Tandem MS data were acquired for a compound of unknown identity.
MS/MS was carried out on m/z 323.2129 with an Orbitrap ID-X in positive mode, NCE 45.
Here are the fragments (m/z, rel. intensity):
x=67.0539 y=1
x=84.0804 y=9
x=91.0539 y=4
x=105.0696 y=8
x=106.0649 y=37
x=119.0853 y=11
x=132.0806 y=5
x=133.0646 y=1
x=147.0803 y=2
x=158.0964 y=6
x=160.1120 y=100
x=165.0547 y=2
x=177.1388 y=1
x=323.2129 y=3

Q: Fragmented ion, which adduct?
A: [M+H]+
Q: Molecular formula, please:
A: C21H26N2O
Q: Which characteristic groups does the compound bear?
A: amide, aniline nitrogen, benzene ring, pyrrolidine
Q: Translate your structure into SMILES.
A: Cc1ccccc1CCC(=O)NCC1CCCN1c1ccccc1
